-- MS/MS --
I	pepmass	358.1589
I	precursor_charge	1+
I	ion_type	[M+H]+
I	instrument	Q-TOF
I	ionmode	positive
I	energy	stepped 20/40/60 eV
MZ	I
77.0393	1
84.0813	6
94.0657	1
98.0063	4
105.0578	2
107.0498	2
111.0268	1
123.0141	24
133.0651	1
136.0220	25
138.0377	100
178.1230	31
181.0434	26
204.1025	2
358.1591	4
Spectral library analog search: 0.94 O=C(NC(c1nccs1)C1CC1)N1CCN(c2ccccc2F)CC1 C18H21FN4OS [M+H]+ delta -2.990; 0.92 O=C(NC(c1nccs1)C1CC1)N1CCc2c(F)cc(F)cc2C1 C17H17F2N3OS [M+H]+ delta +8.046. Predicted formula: C19H23N3O2S. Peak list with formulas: 181.0434 C8H9N2OS+, 178.1230 C11H16NO+, 138.0377 C7H8NS+. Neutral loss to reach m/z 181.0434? C11H15NO. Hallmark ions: 84.0813 = tetrahydropyridinium (piperidine type). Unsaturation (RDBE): 10. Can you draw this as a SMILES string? C1CC(Oc2ccccc2)CCN1C(=O)NC(c1nccs1)C1CC1.
